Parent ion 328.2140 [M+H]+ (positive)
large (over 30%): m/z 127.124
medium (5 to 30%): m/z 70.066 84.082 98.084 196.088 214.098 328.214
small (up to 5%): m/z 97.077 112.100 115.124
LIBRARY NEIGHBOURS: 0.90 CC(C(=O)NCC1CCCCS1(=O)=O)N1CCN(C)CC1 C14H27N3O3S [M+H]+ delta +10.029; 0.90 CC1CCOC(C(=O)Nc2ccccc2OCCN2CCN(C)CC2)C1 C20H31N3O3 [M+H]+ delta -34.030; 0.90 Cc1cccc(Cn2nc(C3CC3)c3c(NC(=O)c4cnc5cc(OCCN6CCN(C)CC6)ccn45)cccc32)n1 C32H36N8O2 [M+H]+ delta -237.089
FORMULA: C18H25N5O
SMILES: CCN1CCN(CCC(=O)Nc2ccn(-c3ccccc3)n2)CC1
INSTRUMENT: Bruker timsTOF Pro 2
COLLISION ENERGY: 20/40/60 eV combined
CCS: 187.4
